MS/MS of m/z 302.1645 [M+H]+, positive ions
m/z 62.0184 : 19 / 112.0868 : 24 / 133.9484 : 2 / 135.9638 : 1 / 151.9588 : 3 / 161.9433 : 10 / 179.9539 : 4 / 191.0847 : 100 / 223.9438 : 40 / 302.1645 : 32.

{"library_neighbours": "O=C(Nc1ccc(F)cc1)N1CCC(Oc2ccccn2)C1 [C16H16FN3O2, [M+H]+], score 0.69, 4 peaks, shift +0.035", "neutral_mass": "301.1572", "formula": "C12H23N5O2S", "smiles": "CCn1c(C)nnc1CN1CCCCC1CS(N)(=O)=O", "instrument": "Orbitrap ID-X", "collision_energy": "NCE 20%"}
